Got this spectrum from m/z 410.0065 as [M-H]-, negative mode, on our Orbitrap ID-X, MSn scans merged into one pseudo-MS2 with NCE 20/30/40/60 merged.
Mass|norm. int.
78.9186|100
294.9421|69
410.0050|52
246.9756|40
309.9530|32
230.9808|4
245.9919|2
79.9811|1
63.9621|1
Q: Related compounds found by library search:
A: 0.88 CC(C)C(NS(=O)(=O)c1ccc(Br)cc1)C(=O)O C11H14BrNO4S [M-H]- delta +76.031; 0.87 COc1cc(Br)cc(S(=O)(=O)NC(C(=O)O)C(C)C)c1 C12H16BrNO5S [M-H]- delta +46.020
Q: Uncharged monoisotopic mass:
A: 411.0140
Q: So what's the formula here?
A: C17H18BrNO4S
Q: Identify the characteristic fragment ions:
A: 78.9186 = bromide
Q: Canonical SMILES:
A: CC(C)C(NS(=O)(=O)c1ccc(-c2ccc(Br)cc2)cc1)C(=O)O
